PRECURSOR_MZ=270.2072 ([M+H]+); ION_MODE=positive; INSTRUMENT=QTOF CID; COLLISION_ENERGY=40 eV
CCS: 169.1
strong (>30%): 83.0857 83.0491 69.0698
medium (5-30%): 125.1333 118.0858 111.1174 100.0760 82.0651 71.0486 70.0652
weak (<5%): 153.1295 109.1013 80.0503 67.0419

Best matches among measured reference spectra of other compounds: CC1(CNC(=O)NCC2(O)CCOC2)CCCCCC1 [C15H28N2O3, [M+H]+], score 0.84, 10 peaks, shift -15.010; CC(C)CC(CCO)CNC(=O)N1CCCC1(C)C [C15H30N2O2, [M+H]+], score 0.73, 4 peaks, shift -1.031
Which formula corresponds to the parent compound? C15H27NO3
Main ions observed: 83.0857 C6H11+; 83.0491 C5H7O+; 69.0698 C5H9+
Degree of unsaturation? 3
Structure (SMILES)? CC1(C)CCCC(CC(=O)NCC2(O)CCOC2)C1
